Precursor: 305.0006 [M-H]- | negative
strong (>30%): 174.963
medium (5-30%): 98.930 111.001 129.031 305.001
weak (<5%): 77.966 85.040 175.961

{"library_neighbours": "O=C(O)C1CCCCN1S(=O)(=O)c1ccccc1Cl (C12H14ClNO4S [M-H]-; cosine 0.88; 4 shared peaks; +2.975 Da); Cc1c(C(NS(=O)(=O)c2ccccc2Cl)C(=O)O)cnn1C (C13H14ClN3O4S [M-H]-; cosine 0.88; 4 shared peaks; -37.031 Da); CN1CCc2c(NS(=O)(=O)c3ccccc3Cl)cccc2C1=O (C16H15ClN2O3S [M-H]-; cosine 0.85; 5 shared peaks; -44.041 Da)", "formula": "C10H11ClN2O5S", "smiles": "O=C(O)CNC(=O)CNS(=O)(=O)c1ccccc1Cl", "name": "2-[2-(2-chlorobenzenesulfonamido)acetamido]acetic acid", "instrument": "Bruker timsTOF Pro 2", "collision_energy": "stepped 20/40/60 eV", "ccs": "158.7"}
